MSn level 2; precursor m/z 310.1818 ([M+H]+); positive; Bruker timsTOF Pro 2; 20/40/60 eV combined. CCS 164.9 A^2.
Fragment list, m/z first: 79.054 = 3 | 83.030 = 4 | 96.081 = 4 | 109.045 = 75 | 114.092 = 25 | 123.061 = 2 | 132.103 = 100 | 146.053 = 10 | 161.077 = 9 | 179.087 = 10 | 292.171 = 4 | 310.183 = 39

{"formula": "C17H24FNO3", "smiles": "CC(CC(=O)N1C(CO)CCC1CO)Cc1cccc(F)c1", "name": "rac-1-[(2R,5R)-2,5-bis(hydroxymethyl)pyrrolidin-1-yl]-4-(3-fluorophenyl)-3-methylbutan-1-one"}
